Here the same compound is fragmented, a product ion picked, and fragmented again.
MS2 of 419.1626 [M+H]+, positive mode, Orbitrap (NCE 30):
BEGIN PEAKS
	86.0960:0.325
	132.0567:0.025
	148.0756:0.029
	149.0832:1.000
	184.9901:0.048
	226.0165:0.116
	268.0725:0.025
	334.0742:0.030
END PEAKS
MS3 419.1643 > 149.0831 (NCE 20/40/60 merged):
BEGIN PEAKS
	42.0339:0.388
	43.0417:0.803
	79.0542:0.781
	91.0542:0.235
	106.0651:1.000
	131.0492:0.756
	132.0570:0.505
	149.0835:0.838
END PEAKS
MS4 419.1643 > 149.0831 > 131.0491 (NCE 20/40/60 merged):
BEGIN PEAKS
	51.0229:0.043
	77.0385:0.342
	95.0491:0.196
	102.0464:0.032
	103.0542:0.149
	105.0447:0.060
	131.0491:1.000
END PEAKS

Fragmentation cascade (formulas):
C21H27N2O5S+ -(C12H16NO4S)-> C9H11NO+ -(H4N)-> C9H7O+
1. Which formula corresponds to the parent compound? C21H26N2O5S
2. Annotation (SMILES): C1Oc2ccc(S(=O)(=O)NCC(c3ccccc3OC)N3CCCCC3)cc2O1
